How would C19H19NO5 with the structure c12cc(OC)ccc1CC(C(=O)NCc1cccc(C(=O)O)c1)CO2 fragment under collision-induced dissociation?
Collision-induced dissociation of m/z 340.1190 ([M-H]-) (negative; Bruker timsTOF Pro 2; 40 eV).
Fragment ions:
Small peaks (below 5%): 119.0529 223.1147 176.0734 161.0595 121.0288 266.1197 283.0923 147.0465 236.1074
Mid-size peaks (5-30%): 133.0658 133.0279
Big peaks (above 30% of base peak): 163.0765 148.0530
